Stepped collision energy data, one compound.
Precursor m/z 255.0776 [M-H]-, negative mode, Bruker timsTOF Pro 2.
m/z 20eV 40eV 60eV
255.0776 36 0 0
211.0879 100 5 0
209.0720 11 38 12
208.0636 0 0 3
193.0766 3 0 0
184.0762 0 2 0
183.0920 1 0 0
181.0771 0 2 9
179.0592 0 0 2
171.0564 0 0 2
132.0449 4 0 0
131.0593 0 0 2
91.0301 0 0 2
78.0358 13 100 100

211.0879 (C13H11N2O-) rules the low-energy spectrum, and 78.0358 (C5H4N-) rules the high-energy one.
Q: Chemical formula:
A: C14H12N2O3
Q: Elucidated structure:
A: c1ccc(C(=O)Nc2ccc(C)cc2C(=O)O)cn1
